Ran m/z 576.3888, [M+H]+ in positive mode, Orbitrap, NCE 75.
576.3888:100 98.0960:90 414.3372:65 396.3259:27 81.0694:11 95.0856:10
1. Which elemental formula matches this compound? C33H53NO7
2. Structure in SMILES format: CC1CCC2C(C)C3CCC4C(CC5C4CC(=O)C4CCC(OC6OC(CO)C(O)C(O)C6O)CC45C)C3CN2C1
3. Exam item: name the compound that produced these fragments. 6-oxocevan-2-yl hexopyranoside
